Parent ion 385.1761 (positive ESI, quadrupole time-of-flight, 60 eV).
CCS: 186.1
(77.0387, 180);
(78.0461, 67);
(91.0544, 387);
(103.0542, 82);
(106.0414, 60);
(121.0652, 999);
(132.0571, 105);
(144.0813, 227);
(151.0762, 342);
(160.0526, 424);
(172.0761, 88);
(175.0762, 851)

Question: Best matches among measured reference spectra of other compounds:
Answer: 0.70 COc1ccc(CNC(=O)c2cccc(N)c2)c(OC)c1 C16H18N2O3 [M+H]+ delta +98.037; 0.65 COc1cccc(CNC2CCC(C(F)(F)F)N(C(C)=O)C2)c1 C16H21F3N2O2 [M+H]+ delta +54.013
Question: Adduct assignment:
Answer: [M+H]+
Question: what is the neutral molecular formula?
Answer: C21H24N2O5
Question: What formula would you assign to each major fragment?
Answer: 175.0762 C11H11O2+; 160.0526 C10H8O2+; 151.0762 C9H11O2+; 121.0652 C8H9O+; 91.0544 C7H7+
Question: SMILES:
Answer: COc1ccc(CN2C(=O)NC3CC2(C)Oc2c(OC)cccc23)c(OC)c1
